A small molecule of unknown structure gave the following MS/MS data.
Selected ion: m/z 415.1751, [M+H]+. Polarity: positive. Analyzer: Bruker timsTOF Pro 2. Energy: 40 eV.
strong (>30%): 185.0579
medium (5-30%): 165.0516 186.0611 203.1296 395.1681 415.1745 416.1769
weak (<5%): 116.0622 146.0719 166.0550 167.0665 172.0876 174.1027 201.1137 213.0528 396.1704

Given [M+H]+, one obtains M = 415.1751 - 1.0073 = 414.1678 Da.
Taking C22H21F3N4O from the 149 candidates at 10 ppm (+2.6 ppm error, RDBE 13).
Given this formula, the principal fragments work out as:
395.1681 C22H21F2N4O+, loss of hydrogen fluoride (FH)
203.1296 C11H15N4+, loss of C11H7F3O
185.0579 C10H8F3+, loss of C12H14N4O
165.0516 C10H7F2+, loss of C12H15FN4O
Fragments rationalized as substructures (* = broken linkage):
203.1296 *N1CCCC(c2nnc3ccccn23)C1
185.0579 *C1(c2cccc(C(F)(F)F)c2)CC1
The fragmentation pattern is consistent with O=C(N1CCCC(c2nnc3ccccn23)C1)C1(c2cccc(C(F)(F)F)c2)CC1, formula C22H21F3N4O.
